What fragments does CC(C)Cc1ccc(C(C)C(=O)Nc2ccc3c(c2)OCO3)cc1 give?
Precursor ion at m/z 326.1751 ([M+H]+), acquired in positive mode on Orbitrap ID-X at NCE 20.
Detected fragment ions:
peaks = [(138.0548, 19, "C7H8NO2+"), (161.1324, 14, "C12H17+"), (326.1750, 100, "C20H24NO3+")]
